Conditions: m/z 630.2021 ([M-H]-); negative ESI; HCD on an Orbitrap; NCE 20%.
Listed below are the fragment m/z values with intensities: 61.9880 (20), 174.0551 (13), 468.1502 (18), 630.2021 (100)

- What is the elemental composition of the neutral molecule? C27H37NO16
- What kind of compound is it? Organoheterocyclic compounds > Indoles and derivatives > Indolyl carboxylic acids and derivatives
- Structure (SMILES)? O=C(O)Cc1cn(C2OCC(OC3OC(CO)C(O)C(O)C3O)C(O)C2OC2OC(CO)C(O)C(O)C2O)c2ccccc12
